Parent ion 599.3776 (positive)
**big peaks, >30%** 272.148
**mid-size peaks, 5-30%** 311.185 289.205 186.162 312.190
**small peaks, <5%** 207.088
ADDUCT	[2M+Na]+
NEUTRAL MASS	288.1950
FORMULA	C16H24N4O
GROUPS	amide; secondary amine; pyridine; piperidine; piperazine
SMILES	CC1NCCCC1C(=O)N1CCNCC1c1cccnc1
INSTRUMENT	Bruker timsTOF Pro 2
COLLISION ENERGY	stepped 20/40 eV
CCS	230.0
